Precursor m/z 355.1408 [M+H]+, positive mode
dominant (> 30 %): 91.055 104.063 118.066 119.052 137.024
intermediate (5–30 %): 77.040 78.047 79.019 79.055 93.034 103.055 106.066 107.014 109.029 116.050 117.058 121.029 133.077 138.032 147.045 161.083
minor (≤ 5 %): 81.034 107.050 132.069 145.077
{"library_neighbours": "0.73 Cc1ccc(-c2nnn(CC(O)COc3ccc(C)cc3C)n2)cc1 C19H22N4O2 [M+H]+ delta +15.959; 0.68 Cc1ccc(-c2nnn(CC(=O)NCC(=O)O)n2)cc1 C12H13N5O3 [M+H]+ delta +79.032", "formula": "C18H18N4O4", "fragments": "137.024 C7H5O3+, 121.029 C7H5O2+, 107.014 C6H3O2+, 104.063 C8H8+, 91.055 C7H7+", "diagnostic_ions": "77.040 = phenyl", "groups": "alcohol; benzene ring", "smiles": "Cc1ccc(-c2nnn(CC(O)COc3ccc4c(c3)OCO4)n2)cc1", "instrument": "Bruker timsTOF Pro 2", "collision_energy": "60 eV", "ccs": "186.0"}
